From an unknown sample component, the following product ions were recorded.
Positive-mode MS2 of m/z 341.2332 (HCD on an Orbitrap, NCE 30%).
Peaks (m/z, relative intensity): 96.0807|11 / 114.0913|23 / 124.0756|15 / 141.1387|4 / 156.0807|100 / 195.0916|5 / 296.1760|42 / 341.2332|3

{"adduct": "[M+H]+", "formula": "C20H28N4O", "smiles": "CN(C)C1CCCN(CC(=O)NCCc2cccc3cccnc23)C1"}
